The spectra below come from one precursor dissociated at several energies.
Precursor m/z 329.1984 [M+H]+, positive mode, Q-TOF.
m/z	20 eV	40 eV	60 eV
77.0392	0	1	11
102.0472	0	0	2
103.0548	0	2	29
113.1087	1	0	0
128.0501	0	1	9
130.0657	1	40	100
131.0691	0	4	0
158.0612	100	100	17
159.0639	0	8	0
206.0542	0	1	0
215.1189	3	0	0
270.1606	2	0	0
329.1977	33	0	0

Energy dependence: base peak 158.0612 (C10H8NO+) at low CE -> 130.0657 (C9H8N+) at high CE.
1. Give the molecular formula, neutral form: C18H24N4O2
2. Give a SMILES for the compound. CNC(=O)CN1CCCN(C(=O)c2cccc3c2ccn3C)CC1
3. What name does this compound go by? N-methyl-2-[4-(1-methyl-1H-indole-4-carbonyl)-1,4-diazepan-1-yl]acetamide
